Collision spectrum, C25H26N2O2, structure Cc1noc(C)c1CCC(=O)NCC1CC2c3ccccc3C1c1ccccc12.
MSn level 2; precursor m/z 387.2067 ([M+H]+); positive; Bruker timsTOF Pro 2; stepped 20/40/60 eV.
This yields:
91.0549 [12] C7H7+ / 110.0609 [33] C6H8NO+ / 178.0785 [46] C14H10+ / 191.0861 [11] C15H11+ / 209.1291 [23] C11H17N2O2+ / 219.1172 [22] C17H15+ / 236.1438 [11] C17H18N+ / 387.2079 [100] C25H27N2O2+
Ion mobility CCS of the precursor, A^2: 195.3
